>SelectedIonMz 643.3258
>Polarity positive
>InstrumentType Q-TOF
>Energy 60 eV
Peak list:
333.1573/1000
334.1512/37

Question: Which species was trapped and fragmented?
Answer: [2M+Na]+
Question: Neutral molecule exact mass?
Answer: 310.1681
Question: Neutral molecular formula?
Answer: C19H22N2O2
Question: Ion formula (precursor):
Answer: C38H44N4NaO4+
Question: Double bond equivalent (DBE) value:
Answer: 10
